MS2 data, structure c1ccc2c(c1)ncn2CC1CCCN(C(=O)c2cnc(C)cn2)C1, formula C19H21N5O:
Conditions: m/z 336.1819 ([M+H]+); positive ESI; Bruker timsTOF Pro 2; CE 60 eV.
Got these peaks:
66.0348 ... 9; 93.0451 ... 100; 111.0559 ... 2; 119.0607 ... 6; 121.0404 ... 6
